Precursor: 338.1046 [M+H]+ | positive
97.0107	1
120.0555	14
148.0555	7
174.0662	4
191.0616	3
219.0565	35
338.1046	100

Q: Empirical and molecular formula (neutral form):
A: C17H12FN5O2
Q: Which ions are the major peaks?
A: 191.0616 C10H8FN2O+; 174.0662 C9H8N3O+; 120.0555 C6H6N3+
Q: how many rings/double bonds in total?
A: 14
Q: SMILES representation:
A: Fc1ccccc1-c1nnc(CCc2nc(-c3ccccn3)no2)o1
Q: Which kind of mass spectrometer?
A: Orbitrap ID-X
Q: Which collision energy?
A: NCE 20%
